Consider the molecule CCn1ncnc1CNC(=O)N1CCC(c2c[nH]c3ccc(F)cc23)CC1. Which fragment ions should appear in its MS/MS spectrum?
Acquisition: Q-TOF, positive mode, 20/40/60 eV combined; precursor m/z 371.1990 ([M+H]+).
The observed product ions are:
82.041 (17), 84.081 (13, C5H10N+), 110.072 (52, C5H8N3+), 125.046 (3, C4H5N4O+), 148.056 (10, C9H7FN+), 153.078 (91, C6H9N4O+), 161.064 (8, C10H8FN+), 174.072 (3, C11H9FN+), 202.103 (2, C13H13FN+), 217.078 (9, C12H10FN2O+), 219.130 (100, C13H16FN2+), 371.200 (7, C19H24FN6O+)
